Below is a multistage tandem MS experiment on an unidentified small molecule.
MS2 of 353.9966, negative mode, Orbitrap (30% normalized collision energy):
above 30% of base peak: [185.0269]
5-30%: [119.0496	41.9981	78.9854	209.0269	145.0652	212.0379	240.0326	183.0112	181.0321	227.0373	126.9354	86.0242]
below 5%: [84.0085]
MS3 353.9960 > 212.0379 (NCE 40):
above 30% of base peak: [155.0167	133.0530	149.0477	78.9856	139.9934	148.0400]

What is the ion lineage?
C12H14Cl2NO5S- -(C3H4Cl2O2)-> C9H10NO3S-
What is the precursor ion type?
[M-H]-
Which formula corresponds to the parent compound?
C12H15Cl2NO5S
Can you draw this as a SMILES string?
CS(=O)(=O)c1ccc(C(O)C(CO)NC(=O)C(Cl)Cl)cc1
Annotated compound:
thiamphenicol
